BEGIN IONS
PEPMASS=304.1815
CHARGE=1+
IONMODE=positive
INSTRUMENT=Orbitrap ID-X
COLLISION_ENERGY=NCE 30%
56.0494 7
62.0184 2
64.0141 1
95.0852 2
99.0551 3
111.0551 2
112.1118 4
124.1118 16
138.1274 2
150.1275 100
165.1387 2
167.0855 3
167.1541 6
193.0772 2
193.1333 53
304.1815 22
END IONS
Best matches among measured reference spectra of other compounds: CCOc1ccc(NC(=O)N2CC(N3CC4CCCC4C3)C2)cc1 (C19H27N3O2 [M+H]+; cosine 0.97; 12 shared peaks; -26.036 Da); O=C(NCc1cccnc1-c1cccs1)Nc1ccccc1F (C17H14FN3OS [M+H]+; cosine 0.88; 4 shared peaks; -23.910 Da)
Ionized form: [M+H]+
Which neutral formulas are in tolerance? C17H22FN3O (-1.5 ppm), C9H24ClF2N7 (-2.5 ppm), C10H19F2N9 (+3.5 ppm); 8 CHNOPSFCl formulas within 5 ppm
Write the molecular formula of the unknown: C17H22FN3O
Q: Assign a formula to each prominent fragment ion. 193.1333 C11H17N2O+; 167.1541 C10H19N2+; 150.1275 C10H16N+; 124.1118 C8H14N+; 112.1118 C7H14N+; 99.0551 C4H7N2O+; 56.0494 C3H6N+
Substructure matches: tertiary amine; urea; benzene ring; pyrrolidine; aryl fluoride
Proposed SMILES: N1(C(=O)Nc2ccccc2F)CC(N2CC3CCCC3C2)C1
